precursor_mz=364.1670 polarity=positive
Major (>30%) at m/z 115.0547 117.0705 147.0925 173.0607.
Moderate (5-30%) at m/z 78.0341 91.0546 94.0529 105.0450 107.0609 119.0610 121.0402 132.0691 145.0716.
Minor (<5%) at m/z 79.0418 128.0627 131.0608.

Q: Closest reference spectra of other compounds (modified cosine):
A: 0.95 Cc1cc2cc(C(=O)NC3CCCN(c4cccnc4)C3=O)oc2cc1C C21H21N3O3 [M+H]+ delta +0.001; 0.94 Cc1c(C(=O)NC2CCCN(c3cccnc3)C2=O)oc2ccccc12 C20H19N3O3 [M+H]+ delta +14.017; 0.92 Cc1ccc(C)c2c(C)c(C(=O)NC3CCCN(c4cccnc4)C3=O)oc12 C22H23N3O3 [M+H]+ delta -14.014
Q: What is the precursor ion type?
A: [M+H]+
Q: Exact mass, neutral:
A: 363.1583
Q: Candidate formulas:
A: C13H23ClFN7O2 (+3.2 ppm), C21H21N3O3 (+3.9 ppm), C13H28F2NO6P (-6.9 ppm), C11H27FN3O7P (+7.3 ppm), C16H30ClN3S2 (+7.6 ppm); 67 CHNOPSFCl formulas within 10 ppm
Q: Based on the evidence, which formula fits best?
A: C21H21N3O3
Q: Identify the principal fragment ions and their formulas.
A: 173.0607 C11H9O2+; 147.0925 C9H11N2+; 117.0705 C9H9+; 115.0547 C9H7+; 105.0450 C6H5N2+
Q: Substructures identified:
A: amide; lactam; benzene ring; pyridine; furan
Q: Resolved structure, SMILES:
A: Cc1c(C(=O)NC2CCCN(c3cccnc3)C2=O)oc2c(C)cccc12
Q: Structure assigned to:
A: 3,7-dimethyl-N-[2-oxo-1-(pyridin-3-yl)piperidin-3-yl]-1-benzofuran-2-carboxamide
Q: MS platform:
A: Bruker timsTOF Pro 2
Q: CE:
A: 60 eV
Q: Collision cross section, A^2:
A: 197.3
